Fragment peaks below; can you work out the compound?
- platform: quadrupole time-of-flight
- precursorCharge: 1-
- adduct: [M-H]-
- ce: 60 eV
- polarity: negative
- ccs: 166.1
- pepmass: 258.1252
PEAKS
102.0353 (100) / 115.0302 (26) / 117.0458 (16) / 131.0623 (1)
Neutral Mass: 259.1321
Precursor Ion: C14H16N3O2-
Fragments: 117.0458 C7H5N2-; 115.0302 C7H3N2-; 102.0353 C7H4N-
Formula: C14H17N3O2
Rdbe: 8
Groups: amide; aniline nitrogen; nitrile; benzene ring
Smiles: C1CC(NC(=O)CNc2ccc(C#N)cc2)CCO1
